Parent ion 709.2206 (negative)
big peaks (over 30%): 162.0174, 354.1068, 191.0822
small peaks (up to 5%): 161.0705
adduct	[2M-H]-
formula	C16H16F3N3O3
precursor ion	C32H31F6N6O6-
name	6-hydroxy-N-(2-methyl-1-{[5-(trifluoromethyl)pyridin-2-yl]oxy}propan-2-yl)pyridine-3-carboxamide
smiles	CC(C)(COc1ccc(C(F)(F)F)cn1)NC(=O)c1ccc(O)nc1
instrument	Bruker timsTOF Pro 2
collision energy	20/40/60 eV combined
ccs	272.4
